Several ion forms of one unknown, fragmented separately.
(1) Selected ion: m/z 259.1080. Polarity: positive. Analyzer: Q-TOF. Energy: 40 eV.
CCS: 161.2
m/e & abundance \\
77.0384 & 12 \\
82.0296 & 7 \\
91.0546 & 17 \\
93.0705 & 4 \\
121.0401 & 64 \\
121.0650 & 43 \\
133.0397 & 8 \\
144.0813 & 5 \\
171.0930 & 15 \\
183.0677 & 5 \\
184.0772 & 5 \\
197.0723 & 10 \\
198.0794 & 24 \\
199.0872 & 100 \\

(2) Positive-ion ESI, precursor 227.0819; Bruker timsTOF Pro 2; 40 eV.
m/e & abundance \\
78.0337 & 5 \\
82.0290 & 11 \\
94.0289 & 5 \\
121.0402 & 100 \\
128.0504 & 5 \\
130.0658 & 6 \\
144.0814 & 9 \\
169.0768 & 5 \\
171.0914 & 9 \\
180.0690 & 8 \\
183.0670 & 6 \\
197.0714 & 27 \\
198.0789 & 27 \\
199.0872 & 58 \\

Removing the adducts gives 258.1007 from 259.1080 as [M+H]+, 258.1008 from 227.0819 as [M+H-CH3OH]+.
1. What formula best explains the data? C14H14N2O3
2. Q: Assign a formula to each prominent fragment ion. from the [M+H-CH3OH]+ precursor, 199.0872 C12H11N2O+; 198.0789 C12H10N2O+; 197.0714 C12H9N2O+; 180.0690 C12H8N2+; 121.0402 C6H5N2O+
3. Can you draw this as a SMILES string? N(C(=O)C(OC)c1ccccc1)c1cnccc1O
